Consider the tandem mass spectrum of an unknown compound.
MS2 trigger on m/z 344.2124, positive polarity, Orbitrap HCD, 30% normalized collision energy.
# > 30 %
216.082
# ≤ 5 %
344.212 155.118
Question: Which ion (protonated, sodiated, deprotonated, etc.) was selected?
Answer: [M+H]+
Question: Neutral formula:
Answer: C20H26FN3O
Question: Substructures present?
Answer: amide; tertiary amine; benzene ring; piperazine; aryl fluoride
Question: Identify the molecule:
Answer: 1-[1-ETHYL-4-(4-FLUOROPHENYL)-1H-PYRROLE-2-CARBONYL]-4-PROPYLPIPERAZINE
Question: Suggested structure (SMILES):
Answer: c1cc(-c2cc(C(=O)N3CCN(CCC)CC3)n(CC)c2)ccc1F
